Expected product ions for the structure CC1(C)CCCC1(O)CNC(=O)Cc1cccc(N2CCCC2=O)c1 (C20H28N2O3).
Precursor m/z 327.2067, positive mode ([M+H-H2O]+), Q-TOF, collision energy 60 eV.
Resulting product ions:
above 30% of base peak:
174.0919 146.0968 202.0869 186.0918
5-30%:
118.0657 91.0549 131.0751 130.0660 119.0731 129.0702 106.0663 117.0574 144.0807 143.0737 158.0967 146.0604 105.0705 109.1019
below 5%:
79.0549 103.0546
CCS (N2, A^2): 179.1
